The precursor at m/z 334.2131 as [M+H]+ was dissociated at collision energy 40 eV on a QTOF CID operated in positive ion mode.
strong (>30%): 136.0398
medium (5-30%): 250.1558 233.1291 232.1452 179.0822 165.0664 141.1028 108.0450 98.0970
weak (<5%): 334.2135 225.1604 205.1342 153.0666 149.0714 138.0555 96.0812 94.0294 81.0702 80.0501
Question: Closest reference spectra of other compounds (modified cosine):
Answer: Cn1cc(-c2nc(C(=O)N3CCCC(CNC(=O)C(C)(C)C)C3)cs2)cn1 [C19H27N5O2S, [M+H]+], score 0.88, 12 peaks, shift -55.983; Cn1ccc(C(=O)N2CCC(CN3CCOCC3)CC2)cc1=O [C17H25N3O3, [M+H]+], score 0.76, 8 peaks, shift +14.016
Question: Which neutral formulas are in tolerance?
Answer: C11H27N9OS (-0.3 ppm), C18H27N3O3 (+1.7 ppm), C16H29F2N3S (+2.4 ppm), C13H28ClN7O (+4.3 ppm), C15H31N3O3S (-8.4 ppm); 18 CHNOPSFCl formulas within 10 ppm
Question: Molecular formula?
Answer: C18H27N3O3
Question: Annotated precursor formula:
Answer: C18H28N3O3+
Question: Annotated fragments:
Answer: 250.1558 C13H20N3O2+; 136.0398 C7H6NO2+; 108.0450 C6H6NO+
Question: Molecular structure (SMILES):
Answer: CC(C)(C)C(=O)NCC1CCCN(C(=O)c2ncoc2C2CC2)C1
Question: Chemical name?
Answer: N-{[1-(5-cyclopropyl-1,3-oxazole-4-carbonyl)piperidin-3-yl]methyl}-2,2-dimethylpropanamide
